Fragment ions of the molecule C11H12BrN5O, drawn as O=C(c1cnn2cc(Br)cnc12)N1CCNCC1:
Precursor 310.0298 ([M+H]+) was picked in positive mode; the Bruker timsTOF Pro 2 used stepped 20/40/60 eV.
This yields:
116.9342,4  117.0331,5  143.9451,3  145.0280,2 [C7H3N3O+]  168.9404,5  195.9511,20 [C6H3BrN3+]  223.9465,100 [C7H3BrN3O+]  310.0303,17 [C11H13BrN5O+]
